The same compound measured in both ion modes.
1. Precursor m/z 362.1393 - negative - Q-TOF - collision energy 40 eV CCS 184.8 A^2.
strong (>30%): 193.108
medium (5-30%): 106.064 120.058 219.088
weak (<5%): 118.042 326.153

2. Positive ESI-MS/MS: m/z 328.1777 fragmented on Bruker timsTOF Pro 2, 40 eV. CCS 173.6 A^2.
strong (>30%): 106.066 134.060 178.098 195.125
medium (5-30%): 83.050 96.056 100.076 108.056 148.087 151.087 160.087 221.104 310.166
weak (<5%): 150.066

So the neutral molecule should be 327.1699 from 362.1393 as [M+Cl]-, 327.1704 from 328.1777 as [M+H]+.
formula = C17H21N5O2
fragments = from the [M+Cl]- precursor, 219.088 C10H11N4O2-, 193.108 C9H13N4O-, 118.042 C6H4N3-, 106.064 C7H8N-
smiles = C1(Nc2ccncn2)COCCC1NC(=O)Cc1cccnc1C
